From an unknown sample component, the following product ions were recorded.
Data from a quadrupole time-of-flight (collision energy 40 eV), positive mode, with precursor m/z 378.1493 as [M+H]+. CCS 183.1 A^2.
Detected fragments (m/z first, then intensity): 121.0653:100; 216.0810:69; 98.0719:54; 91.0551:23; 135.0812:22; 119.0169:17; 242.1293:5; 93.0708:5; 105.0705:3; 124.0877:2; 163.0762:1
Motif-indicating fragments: 91.0551 = benzyl/tropylium. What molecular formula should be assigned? C18H23N3O4S. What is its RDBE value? 9. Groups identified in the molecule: amide; methoxy; benzene ring; pyrazole. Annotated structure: COc1ccccc1CCC(=O)Nc1cc(C)nn1C1CCS(=O)(=O)C1. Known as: N-[1-(1,1-dioxo-1lambda6-thiolan-3-yl)-3-methyl-1H-pyrazol-5-yl]-3-(2-methoxyphenyl)propanamide.
